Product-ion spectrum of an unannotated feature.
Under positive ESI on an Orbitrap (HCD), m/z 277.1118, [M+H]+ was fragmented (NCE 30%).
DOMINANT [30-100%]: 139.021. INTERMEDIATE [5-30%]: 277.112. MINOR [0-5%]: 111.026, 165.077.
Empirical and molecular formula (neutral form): C13H16N4OS
Propose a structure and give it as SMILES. CCc1ccsc1C(=O)Nc1nnc(C)n1C1CC1
